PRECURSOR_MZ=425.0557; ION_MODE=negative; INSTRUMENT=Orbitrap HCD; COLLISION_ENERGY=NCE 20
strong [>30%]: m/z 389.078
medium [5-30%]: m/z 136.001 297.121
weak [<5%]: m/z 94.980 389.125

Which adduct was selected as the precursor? [M+Cl]-
Q: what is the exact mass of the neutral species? 390.0861
Proposed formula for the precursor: C16H17ClF3N2O4S-
How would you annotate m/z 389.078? C16H16F3N2O4S-
Determine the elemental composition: C16H17F3N2O4S
Connectivity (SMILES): O=S(=O)(NCCC1=CCCCC1)c1ccc(-c2cc(C(F)(F)F)on2)o1
Common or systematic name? N-[2-(CYCLOHEX-1-EN-1-YL)ETHYL]-5-[5-(TRIFLUOROMETHYL)-1,2-OXAZOL-3-YL]FURAN-2-SULFONAMIDE
